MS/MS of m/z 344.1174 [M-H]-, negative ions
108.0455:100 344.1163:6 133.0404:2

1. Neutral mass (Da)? 345.1244
2. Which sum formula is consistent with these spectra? C18H20ClN3O2
3. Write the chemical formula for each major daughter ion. 108.0455 C6H6NO-
4. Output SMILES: [nH]1cc(C(=O)NCC2CCN(c3ccc(Cl)cc3)C2)c(C)cc1=O
5. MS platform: Bruker timsTOF Pro 2
6. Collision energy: 40 eV
7. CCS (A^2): 195.9
